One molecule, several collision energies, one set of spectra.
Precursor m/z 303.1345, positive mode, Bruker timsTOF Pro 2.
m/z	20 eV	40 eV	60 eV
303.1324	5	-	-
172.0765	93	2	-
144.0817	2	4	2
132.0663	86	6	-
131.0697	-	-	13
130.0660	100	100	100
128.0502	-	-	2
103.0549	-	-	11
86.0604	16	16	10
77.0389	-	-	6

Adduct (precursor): [M+H]+
Based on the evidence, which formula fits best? C16H18N2O4
Structure, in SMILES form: O=C(O)C1COCCN1C(=O)CCc1ccc2[nH]ccc2c1
Substance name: 4-[3-(1H-indol-5-yl)propanoyl]morpholine-3-carboxylic acid
